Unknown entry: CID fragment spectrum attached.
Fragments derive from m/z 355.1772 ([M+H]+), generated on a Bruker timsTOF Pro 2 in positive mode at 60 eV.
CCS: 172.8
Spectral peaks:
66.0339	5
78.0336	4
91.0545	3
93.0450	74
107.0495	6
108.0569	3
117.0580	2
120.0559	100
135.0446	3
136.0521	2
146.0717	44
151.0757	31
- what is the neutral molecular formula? C19H22N4O3
- Which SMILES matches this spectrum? COc1ccc(CCC(=O)NC(C)c2nnc3ccccn23)cc1OC
